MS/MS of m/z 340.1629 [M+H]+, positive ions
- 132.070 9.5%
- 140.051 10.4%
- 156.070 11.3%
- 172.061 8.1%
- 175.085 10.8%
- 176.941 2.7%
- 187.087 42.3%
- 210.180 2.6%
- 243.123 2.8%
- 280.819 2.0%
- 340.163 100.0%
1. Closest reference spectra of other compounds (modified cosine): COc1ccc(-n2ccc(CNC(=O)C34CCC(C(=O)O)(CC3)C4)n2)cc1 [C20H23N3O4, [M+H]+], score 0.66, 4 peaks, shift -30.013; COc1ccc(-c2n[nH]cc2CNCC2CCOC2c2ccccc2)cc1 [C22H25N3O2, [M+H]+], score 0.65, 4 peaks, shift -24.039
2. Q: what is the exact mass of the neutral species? 339.1558
3. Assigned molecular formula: C17H20F3N3O
4. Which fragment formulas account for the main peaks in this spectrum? 187.087 C11H11N2O+, 175.085 C10H11N2O+, 172.061 C10H8N2O+
5. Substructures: methoxy, secondary amine, benzene ring, pyrazole, trifluoromethyl
6. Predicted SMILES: COc1ccc(-c2n[nH]cc2CNCC2(C(F)(F)F)CCC2)cc1
7. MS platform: Bruker timsTOF Pro 2
8. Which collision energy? 20/40/60 eV combined
9. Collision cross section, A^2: 237.1
